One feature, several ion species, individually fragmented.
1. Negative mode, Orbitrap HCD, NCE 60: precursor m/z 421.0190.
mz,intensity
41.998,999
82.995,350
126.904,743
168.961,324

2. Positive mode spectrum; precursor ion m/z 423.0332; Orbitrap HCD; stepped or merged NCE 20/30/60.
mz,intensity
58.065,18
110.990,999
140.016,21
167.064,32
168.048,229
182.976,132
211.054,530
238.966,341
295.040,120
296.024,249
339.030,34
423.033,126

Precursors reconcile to 422.0263 from 421.0190 as [M-H]-; 422.0259 from 423.0332 as [M+H]+.
Molecular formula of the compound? C19H16Cl2N2O3S
Note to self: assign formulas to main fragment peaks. from the [M+H]+ precursor, 296.024 C14H12Cl2NO2+; 238.966 C11H5Cl2O2+; 211.054 C9H11N2O2S+; 168.048 C8H10NOS+; 110.990 C5H3OS+
Identity: 5-(3,4-dichlorophenyl)-N-{3-[(thiophen-2-ylcarbonyl)amino]propyl}furan-2-carboxamide
Assigned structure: c1cc(-c2ccc(C(=O)NCCCNC(=O)c3cccs3)o2)cc(Cl)c1Cl
